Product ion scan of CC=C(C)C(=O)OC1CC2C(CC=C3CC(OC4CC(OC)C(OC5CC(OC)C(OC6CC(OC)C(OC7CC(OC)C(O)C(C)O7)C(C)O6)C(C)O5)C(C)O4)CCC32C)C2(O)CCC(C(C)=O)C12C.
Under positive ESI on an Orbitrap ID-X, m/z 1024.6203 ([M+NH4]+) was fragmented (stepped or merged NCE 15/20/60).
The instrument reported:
67.0539 10 C5H7+
69.0332 14 C4H5O+
79.0539 8 C6H7+
95.0489 22 C6H7O+
97.0646 100 C6H9O+
113.0595 17 C6H9O2+
145.0858 47 C7H13O3+
161.0810 6 C7H13O4+
162.1124 7
239.1279 15 C13H19O4+
257.1384 12 C13H21O5+
289.1650 9 C14H25O6+
295.2062 26
306.1913 8
313.2164 13 C21H29O2+
457.2939 6 C28H41O5+
